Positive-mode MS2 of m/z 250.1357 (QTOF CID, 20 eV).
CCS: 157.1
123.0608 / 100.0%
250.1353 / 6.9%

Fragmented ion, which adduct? [M+H]+. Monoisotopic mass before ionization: 249.1277. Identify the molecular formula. C13H16FN3O. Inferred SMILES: Cc1cc(F)ccc1CNc1nnc(C(C)C)o1.
